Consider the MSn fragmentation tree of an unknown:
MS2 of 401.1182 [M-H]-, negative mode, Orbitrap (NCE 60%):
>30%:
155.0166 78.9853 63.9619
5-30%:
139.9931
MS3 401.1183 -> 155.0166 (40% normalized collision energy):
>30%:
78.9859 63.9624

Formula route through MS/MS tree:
C20H21N2O5S- -(C13H14N2O3)-> C7H7O2S-
formula	C20H22N2O5S
smiles	c1ccccc1CN1CCC(NC(=O)c2cc(S(C)(=O)=O)ccc2OC)C1=O
